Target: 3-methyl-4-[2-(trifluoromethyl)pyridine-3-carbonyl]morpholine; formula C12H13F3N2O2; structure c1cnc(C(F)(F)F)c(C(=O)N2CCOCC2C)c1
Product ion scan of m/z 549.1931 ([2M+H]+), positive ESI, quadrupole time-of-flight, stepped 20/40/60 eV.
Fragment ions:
275.1005; 1.00 "C12H14F3N2O2+" / 255.0944; 0.11 "C12H13F2N2O2+" / 197.0523; 0.03 "C9H7F2N2O+" / 177.0462; 0.14 "C9H6FN2O+" / 174.0165; 0.59 "C7H3F3NO+" / 151.0312; 0.04 / 146.0217; 0.06 "C6H3F3N+"
CCS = 210.7
